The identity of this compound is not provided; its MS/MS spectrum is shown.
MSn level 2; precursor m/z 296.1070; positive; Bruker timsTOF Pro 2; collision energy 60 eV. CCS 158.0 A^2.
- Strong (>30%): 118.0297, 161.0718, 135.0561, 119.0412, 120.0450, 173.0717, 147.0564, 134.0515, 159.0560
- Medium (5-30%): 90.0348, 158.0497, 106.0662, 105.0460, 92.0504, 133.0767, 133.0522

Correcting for [M+H]+, the parent compound comes out at 296.1070 - 1.0073 = 295.0997 Da.
formula_candidates=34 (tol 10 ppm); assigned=C13H17N3O3S; error=+2.2 ppm; rdbe=7
Assigned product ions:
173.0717 C10H9N2O+, loss of C3H9NO2S
161.0718 C9H9N2O+, loss of C4H9NO2S
159.0560 C9H7N2O+, loss of C4H11NO2S
147.0564 C8H7N2O+, loss of C5H11NO2S
135.0561 C7H7N2O+, loss of C6H11NO2S
134.0515 C4H10N2OS+, loss of C9H8NO2
120.0450 C7H6NO+, loss of C6H12N2O2S
119.0412 C4H9NOS+, loss of C9H9N2O2
118.0297 C7H4NO+, loss of C6H14N2O2S
Substructure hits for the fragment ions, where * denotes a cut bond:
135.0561 *N(*)c1nccc2occc12
120.0450 *c1nccc2occc12
118.0297 *c1nccc2occc12
Record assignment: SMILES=CC1CN(c2nccc3occc23)CCN1S(C)(=O)=O; formula=C13H17N3O3S
